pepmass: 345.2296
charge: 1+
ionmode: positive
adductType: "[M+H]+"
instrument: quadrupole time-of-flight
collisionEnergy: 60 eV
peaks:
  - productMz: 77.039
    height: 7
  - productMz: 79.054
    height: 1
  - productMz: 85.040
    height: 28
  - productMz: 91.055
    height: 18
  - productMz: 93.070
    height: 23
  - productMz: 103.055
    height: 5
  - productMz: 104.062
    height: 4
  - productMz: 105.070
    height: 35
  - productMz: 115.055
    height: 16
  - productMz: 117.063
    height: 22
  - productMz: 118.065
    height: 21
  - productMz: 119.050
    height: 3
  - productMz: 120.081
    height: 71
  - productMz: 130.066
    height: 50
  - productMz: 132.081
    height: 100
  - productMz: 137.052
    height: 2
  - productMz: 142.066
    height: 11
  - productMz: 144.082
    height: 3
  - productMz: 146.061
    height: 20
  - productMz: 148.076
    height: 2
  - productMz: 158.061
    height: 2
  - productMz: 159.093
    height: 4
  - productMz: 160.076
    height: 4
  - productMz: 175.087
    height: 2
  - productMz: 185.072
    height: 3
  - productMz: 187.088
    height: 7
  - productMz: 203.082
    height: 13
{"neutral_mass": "344.2212", "candidate_formulas": "C14H31F3N4S (+0.5 ppm), C19H28N4O2 (+3.2 ppm), C13H30F2N4O4 (-3.5 ppm), C14H26F2N8 (-7.3 ppm); 21 CHNOPSFCl formulas within 10 ppm", "formula": "C19H28N4O2", "groups": "amide, tertiary amine, urea, benzene ring", "smiles": "CN(Cc1ccccc1CNC(=O)C1CNC(=O)N1)C1CCCCC1"}
